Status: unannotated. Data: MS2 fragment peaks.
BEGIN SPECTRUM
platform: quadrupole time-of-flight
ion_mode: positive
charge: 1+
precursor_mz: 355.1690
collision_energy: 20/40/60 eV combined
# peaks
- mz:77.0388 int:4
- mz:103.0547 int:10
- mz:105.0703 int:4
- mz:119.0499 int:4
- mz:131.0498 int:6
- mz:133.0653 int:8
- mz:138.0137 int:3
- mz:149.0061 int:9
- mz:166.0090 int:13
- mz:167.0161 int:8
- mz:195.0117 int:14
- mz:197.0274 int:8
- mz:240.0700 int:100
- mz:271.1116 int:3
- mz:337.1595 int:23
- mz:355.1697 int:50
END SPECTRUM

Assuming [M+H]+, what neutral mass results? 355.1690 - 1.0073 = 354.1617 Da.
There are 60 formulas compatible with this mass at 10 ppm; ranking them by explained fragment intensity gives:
C17H26N2O4S +1.1 ppm, 100%
C18H19FN6O +3.6 ppm, 84%
C15H20F2N6O2 +0.4 ppm, 83%
C16H24FN4O2P -1.0 ppm, 79%
C17H26N2O4S explains m/z 166.0090 as C8H6O2S+, a fragment for which C18H19FN6O has no subformula.
The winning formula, C17H26N2O4S, shows a +1.1 ppm deviation and RDBE 6.
Can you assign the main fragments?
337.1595 C17H25N2O3S+, loss of water (H2O)
240.0700 C11H14NO3S+, loss of C6H13NO
197.0274 C9H9O3S+, loss of C8H18N2O
195.0117 C9H7O3S+, loss of C8H20N2O
167.0161 C8H7O2S+, loss of C9H20N2O2
166.0090 C8H6O2S+, loss of C9H21N2O2
149.0061 C8H5OS+, loss of C9H22N2O3
133.0653 C9H9O+, loss of C8H18N2O3S
103.0547 C8H7+, loss of C9H20N2O4S
Which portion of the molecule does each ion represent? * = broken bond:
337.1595 *C1CCCC1N(C)C(=O)c1cc(C)c(C)c(S(=O)(=O)N(C)C)c1
240.0700 *C(=O)c1cc(C)c(C)c(S(=O)(=O)N(C)C)c1
197.0274 *C(=O)c1cc(C)c(C)c(S(*)(=O)=O)c1
195.0117 *C(=O)c1cc(C)c(C)c(S(*)(=O)=O)c1
Assigned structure C(=O)(c1cc(C)c(C)c(S(=O)(=O)N(C)C)c1)N(C)C1CCCC1O; molecular formula C17H26N2O4S.
Some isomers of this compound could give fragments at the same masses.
